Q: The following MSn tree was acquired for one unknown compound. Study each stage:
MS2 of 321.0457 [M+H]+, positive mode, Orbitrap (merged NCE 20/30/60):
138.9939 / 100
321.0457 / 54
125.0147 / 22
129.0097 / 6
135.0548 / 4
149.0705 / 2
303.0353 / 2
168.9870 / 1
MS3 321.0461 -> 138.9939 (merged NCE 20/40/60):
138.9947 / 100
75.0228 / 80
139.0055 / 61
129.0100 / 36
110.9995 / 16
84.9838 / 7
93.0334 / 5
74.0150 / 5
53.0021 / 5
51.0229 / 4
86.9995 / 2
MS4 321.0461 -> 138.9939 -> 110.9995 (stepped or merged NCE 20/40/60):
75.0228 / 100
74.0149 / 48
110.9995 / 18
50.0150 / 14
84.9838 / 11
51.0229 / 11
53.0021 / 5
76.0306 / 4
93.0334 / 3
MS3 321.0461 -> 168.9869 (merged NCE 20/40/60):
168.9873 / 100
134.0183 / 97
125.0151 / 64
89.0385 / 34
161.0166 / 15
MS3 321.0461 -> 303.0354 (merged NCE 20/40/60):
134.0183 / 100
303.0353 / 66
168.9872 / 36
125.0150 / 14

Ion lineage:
C15H14ClN2O2S+ -(C8H10N2OS)-> C7H4ClO+ -(CO)-> C6H4Cl+
C15H14ClN2O2S+ -(C7H8N2O2)-> C8H6ClS+
C15H14ClN2O2S+ -(H2O)-> C15H12ClN2OS+
Question: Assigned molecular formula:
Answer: C15H13ClN2O2S
Question: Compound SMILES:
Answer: c1(=O)nc(SCC(=O)c2ccc(Cl)cc2)c2c([nH]1)CCC2
